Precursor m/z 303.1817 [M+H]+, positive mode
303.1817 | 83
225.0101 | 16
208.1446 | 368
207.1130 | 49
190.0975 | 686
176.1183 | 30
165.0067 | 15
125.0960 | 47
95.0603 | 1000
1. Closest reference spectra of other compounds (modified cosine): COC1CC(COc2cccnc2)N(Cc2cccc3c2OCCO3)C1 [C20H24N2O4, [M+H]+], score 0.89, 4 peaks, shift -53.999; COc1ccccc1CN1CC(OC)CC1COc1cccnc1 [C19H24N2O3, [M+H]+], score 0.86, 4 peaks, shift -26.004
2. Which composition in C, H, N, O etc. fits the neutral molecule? C16H22N4O2
3. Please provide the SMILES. COC1CC(COc2cccnc2)N(Cc2ccnn2C)C1
4. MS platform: Orbitrap ID-X
5. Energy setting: NCE 20%
